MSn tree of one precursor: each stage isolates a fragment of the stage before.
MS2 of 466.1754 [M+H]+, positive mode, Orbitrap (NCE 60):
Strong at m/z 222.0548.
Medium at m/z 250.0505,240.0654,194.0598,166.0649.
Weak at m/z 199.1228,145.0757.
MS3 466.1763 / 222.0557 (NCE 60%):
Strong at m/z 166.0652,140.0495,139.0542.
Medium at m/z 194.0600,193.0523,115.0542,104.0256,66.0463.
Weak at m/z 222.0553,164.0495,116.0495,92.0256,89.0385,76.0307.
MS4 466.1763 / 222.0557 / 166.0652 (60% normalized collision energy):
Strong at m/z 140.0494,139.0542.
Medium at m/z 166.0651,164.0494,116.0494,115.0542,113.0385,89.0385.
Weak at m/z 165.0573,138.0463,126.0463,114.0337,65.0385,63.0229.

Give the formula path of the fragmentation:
C28H24N3O4+, minus C14H16N2O2 gives C14H8NO2+, minus C2O2 gives C12H8N+
{"formula": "C28H23N3O4", "smiles": "O=C1c2ccccc2C(=O)N1c1cccc(C(=O)N2CCC(C3C(=O)Nc4ccccc43)CC2)c1"}
